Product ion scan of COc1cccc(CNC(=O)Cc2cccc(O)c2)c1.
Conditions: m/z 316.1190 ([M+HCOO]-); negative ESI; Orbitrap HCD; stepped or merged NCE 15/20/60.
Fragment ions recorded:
44.998	15
65.039	2	C5H5-
107.050	51	C7H7O-
270.113	100	C16H16NO3-
